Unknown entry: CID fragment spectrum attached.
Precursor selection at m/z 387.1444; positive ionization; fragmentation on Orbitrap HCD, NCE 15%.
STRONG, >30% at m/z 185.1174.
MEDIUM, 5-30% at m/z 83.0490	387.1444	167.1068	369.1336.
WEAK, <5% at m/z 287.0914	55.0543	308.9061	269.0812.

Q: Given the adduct [M+H]+, what is the neutral mass? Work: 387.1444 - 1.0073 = 386.1371 Da.
At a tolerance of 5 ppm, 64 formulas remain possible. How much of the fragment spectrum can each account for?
C12H24FN4O7P +1.2 ppm, 99%
C21H22O7 +1.5 ppm, 99%
C11H20F2N6O7 +2.5 ppm, 99%
Coverage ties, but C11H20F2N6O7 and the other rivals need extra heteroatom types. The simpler C21H22O7 is right (+1.5 ppm; RDBE 11).
With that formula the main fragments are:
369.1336 C21H21O6+, loss of water (H2O)
185.1174 C10H17O3+, loss of C11H6O4
167.1068 C10H15O2+, loss of C11H8O5
83.0490 C5H7O+, loss of C16H16O6
The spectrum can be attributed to Ostruthol, C21H22O7, CC=C(C)C(=O)OC(COc1c2ccoc2cc2oc(=O)ccc12)C(C)(C)O.
Metabolite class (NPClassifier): Shikimates and Phenylpropanoids > Coumarins > Furocoumarins
Most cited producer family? Apiaceae
